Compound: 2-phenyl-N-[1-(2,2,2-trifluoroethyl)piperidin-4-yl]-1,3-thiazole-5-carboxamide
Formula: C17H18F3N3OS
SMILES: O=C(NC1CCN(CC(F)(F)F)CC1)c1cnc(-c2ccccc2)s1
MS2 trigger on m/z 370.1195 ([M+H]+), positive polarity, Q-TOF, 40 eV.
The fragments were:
strong (>30%): 160.0223 188.0170
medium (5-30%): 162.0381 166.0847
weak (<5%): 205.0442 370.1206
Ion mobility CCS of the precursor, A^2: 186.5
